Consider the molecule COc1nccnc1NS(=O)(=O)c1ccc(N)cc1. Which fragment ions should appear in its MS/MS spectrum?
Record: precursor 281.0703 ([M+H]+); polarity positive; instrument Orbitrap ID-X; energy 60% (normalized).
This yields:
strong (over 30%): 65.0387	92.0497	108.0447 | medium (5 to 30%): 80.0497	110.0604	126.0666 | weak (up to 5%): 93.0575	94.0403	96.0559
